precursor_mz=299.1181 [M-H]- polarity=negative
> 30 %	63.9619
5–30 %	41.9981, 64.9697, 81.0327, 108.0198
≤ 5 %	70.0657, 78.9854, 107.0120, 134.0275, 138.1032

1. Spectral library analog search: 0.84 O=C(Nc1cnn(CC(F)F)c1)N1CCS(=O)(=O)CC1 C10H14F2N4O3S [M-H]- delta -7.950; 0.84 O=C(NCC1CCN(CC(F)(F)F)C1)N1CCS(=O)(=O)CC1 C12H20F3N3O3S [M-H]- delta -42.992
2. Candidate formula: C12H20N4O3S
3. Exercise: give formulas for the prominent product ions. 108.0198 C4H2N3O-, 81.0327 C3H3N3-, 63.9619 O2S-
4. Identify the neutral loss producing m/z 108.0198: C8H17NO2S
5. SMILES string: CC(C)(C)n1cc(NC(=O)N2CCS(=O)(=O)CC2)cn1
6. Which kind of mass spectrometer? Orbitrap ID-X
7. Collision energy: NCE 60
